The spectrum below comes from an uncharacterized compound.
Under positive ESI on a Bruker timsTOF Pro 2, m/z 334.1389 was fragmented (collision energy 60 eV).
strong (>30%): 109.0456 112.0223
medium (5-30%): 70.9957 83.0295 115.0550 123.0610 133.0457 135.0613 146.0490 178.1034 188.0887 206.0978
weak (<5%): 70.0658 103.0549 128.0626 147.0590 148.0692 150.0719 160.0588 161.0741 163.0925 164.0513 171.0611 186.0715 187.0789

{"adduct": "[M+H]+", "formula": "C17H20FN3OS", "name": "2-[(3-fluorophenyl)methyl]-N-[(2-methyl-1,3-thiazol-4-yl)methyl]pyrrolidine-1-carboxamide", "smiles": "Cc1nc(CNC(=O)N2CCCC2Cc2cccc(F)c2)cs1"}
